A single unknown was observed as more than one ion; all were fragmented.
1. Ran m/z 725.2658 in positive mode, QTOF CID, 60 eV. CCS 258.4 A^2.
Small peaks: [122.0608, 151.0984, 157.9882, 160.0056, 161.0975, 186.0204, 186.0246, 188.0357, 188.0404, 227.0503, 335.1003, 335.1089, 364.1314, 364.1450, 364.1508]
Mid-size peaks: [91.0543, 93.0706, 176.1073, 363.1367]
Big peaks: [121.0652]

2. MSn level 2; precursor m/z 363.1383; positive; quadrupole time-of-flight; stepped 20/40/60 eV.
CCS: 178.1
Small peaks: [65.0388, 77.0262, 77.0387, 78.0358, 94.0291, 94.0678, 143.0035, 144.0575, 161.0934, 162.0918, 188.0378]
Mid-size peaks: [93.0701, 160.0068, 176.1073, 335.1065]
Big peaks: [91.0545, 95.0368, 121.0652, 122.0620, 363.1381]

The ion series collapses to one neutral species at 362.1293 from 725.2658 as [2M+H]+, 362.1310 from 363.1383 as [M+H]+.
Q: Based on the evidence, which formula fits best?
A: C18H22N2O4S
Q: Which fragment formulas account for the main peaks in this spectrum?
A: from the [2M+H]+ precursor, 176.1073 C11H14NO+; 160.0056 C5H6NO3S+; 121.0652 C8H9O+; 93.0706 C7H9+; 91.0543 C7H7+
Q: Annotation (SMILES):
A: CCOc1ccc(S(=O)(=O)N(Cc2ccccc2OC)C2CC2)cn1
